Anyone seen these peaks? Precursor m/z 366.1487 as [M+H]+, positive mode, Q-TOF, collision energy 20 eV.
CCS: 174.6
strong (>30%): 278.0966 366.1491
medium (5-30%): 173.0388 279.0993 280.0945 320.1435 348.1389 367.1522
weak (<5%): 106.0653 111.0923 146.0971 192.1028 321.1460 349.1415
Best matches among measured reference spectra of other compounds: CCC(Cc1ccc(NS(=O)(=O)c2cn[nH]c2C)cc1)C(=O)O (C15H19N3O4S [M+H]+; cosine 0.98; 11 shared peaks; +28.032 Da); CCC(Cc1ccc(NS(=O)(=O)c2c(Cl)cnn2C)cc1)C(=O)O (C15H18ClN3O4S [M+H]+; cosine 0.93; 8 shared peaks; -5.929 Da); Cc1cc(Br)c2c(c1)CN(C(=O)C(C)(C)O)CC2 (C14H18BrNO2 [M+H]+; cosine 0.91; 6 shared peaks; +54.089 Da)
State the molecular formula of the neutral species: C17H23N3O4S
Can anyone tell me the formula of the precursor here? C17H24N3O4S+
Determine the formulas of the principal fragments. 348.1389 C17H22N3O3S+, 320.1435 C16H22N3O2S+, 278.0966 C13H16N3O2S+, 146.0971 C10H12N+, 111.0923 C6H11N2+
Q: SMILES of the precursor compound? CCC(Cc1ccc(NS(=O)(=O)c2c(C)nn(C)c2C)cc1)C(=O)O
